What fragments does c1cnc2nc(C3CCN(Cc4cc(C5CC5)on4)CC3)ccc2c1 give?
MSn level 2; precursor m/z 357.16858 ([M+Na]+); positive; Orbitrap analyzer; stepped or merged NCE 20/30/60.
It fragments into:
226.13400 (100)
169.07580 (27)
183.09145 (20)
96.08037 (15)
357.16930 (14)
195.09126 (12)
131.06020 (5)
248.11553 (5)
197.10687 (4)
171.09186 (3)
70.06494 (3)
168.06822 (3)
